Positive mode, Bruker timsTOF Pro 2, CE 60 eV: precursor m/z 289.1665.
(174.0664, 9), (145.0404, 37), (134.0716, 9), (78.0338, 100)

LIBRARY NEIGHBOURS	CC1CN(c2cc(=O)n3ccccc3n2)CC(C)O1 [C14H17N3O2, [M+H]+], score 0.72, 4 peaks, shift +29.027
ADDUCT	[M+H]+
CANDIDATE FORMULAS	C8H20N10S (-0.3 ppm), C15H20N4O2 (+2.1 ppm), C12H24ClF3N2 (+4.2 ppm), C9H22F2N4O4 (-5.9 ppm), C12H24N4O2S (-9.6 ppm); 15 CHNOPSFCl formulas within 10 ppm
FORMULA	C15H20N4O2
SMILES	CCN(CC)C(=O)CN(C)c1cc(=O)n2ccccc2n1
